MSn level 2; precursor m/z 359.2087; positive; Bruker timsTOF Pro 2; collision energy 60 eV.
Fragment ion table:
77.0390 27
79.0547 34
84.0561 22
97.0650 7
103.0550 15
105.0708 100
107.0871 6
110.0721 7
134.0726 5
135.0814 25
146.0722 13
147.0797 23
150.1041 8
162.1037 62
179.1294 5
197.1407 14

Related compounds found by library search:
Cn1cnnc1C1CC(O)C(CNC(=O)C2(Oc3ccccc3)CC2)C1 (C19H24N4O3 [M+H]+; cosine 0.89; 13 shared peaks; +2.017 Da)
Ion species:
[M+H]+
What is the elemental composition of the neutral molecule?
C19H26N4O3
Compound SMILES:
c1nnc(C2CC(O)C(CNC(=O)Cc3cc(C)ccc3OC)C2)n1C
